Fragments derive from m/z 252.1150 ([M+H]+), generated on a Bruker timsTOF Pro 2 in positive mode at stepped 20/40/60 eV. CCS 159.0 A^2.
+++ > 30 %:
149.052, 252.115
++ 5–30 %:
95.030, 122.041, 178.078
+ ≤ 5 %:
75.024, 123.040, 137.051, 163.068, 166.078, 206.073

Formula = C12H14FN3O2
Smiles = CCOCC(=O)NCc1nc2cc(F)ccc2[nH]1
